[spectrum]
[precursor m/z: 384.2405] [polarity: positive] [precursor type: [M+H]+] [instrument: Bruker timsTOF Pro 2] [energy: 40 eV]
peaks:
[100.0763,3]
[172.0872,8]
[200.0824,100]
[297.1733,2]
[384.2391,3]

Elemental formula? C21H29N5O2. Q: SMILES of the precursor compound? C1COCCN1CC1CCCN(C(=O)c2ccc(-c3n[nH]c(CC)n3)cc2)C1.
